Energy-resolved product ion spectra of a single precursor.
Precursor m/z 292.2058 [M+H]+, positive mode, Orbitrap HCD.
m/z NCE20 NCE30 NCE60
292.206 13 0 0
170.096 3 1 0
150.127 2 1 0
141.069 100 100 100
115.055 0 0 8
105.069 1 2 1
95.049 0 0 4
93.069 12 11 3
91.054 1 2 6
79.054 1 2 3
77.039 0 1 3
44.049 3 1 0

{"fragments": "141.069 C11H9+; 93.069 C7H9+", "formula": "C21H25N", "name": "terbinafine", "smiles": "C(#CC=CCN(C)Cc1cccc2ccccc12)C(C)(C)C"}
